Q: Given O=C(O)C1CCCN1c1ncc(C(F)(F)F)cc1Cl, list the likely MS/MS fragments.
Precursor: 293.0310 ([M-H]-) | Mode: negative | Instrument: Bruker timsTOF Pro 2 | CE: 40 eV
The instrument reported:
ion at 126.0148, 2 (C6H2F2N-) / ion at 145.0207, 11 / ion at 146.0410, 4 / ion at 153.0447, 6 / ion at 165.0266, 21 (C8H3F2N2-) / ion at 166.0466, 4 / ion at 173.0540, 5 / ion at 185.0330, 100 (C8H4F3N2-) / ion at 191.0417, 2 (C10H5F2N2-) / ion at 201.0292, 3 / ion at 211.0487, 8 (C10H6F3N2-) / ion at 213.0653, 4 (C10H8F3N2-)
CCS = 227.9
